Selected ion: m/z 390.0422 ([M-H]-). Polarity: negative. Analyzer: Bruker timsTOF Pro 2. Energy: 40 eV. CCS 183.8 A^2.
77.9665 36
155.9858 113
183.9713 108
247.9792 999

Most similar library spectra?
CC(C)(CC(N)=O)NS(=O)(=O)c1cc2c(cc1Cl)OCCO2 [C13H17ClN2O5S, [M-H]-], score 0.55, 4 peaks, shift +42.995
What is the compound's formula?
C15H18ClNO7S
Fragment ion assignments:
247.9792 C8H7ClNO4S-, 183.9713 C6H2NO4S-, 77.9665 NO2S-
What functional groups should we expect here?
carboxylic acid, sulfonamide, benzene ring, aryl chloride
Can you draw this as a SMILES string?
O=C(O)C1(CNS(=O)(=O)c2cc3c(cc2Cl)OCCO3)CCOCC1
What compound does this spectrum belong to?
4-[(7-chloro-2,3-dihydro-1,4-benzodioxine-6-sulfonamido)methyl]oxane-4-carboxylic acid
